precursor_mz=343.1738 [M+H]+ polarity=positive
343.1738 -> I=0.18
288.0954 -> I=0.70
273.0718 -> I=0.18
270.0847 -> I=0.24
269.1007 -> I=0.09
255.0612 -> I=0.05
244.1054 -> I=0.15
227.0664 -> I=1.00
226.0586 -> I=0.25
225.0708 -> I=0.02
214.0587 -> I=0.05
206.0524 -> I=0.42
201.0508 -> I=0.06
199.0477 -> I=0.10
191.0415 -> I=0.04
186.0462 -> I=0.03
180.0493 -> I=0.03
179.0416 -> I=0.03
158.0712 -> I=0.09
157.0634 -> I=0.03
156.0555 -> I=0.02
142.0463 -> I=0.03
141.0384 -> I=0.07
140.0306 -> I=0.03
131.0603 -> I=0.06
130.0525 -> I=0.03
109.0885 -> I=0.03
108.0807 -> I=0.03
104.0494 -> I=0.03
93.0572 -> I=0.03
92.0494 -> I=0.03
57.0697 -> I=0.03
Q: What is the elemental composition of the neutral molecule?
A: C16H21F3N4O
Q: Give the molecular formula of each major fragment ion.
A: 270.0847 C12H11F3N3O+, 269.1007 C12H12F3N4+, 244.1054 C11H13F3N3+, 226.0586 C10H7F3N3+, 206.0524 C10H6F2N3+, 57.0697 C4H9+
Q: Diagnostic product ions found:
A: 57.0697 = butyl cation
Q: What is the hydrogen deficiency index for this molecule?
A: 7
Q: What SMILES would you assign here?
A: CC(C)CNC(=O)c1cc2nc(C(C)(C)C)cc(C(F)(F)F)n2n1
Q: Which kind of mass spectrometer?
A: Orbitrap ID-X, MSn scans merged into one pseudo-MS2
Q: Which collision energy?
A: stepped or merged NCE 20/40/45/60
